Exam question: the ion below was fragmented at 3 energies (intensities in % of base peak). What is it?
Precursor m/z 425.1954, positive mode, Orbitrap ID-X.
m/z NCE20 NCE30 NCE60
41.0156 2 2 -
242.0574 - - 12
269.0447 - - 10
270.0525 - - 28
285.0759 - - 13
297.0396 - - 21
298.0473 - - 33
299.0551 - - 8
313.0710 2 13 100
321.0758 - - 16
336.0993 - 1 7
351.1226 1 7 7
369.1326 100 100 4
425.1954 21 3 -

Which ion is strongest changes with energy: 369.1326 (C21H21O6+) at the low end, 313.0710 (C17H13O6+) at the high end.
ADDUCT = [M+H]+
FRAGMENTS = 369.1326 C21H21O6+; 321.0758 C19H13O5+; 313.0710 C17H13O6+; 298.0473 C16H10O6+; 297.0396 C16H9O6+; 285.0759 C16H13O5+; 270.0525 C15H10O5+; 242.0574 C14H10O4+
FORMULA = C25H28O6
NP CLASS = Shikimates and Phenylpropanoids / Xanthones / Plant xanthones
NAME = Cowaxanthone B
SMILES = COc1cc2oc3cc(O)c(CC=C(C)C)c(O)c3c(=O)c2c(CC=C(C)C)c1OC
REPORTED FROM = Garcinia cowa
